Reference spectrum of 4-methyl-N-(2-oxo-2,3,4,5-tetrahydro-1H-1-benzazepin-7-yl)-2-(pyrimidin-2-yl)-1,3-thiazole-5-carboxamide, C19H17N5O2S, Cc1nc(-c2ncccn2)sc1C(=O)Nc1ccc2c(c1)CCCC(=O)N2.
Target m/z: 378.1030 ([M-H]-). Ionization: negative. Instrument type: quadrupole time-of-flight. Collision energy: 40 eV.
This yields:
201.068 100 C11H9N2O2-
159.057 71 C9H7N2O-
70.996 35
176.029 22 C8H6N3S-
157.042 7 C9H5N2O-
